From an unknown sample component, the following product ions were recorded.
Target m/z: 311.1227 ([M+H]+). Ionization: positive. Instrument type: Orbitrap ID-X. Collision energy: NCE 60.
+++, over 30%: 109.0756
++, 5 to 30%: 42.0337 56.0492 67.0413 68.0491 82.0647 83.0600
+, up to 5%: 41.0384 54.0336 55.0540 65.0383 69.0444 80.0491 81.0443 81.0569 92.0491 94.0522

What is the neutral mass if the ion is [M+H]+? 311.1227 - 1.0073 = 310.1154 Da.
formula_candidates=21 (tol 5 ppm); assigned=C13H13F3N6; error=+0.1 ppm; rdbe=9
Explained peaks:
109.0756 C6H9N2+, loss of C7H5F3N4
83.0600 C4H7N2+, loss of C9H7F3N4
81.0443 C4H5N2+, loss of C9H9F3N4
80.0491 C5H6N+, loss of C8H8F3N5
42.0337 C2H4N+, loss of C11H10F3N5
Conclusion: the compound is Cn1cc(CCNc2nccn3nc(C(F)(F)F)cc23)cn1, formula C13H13F3N6.
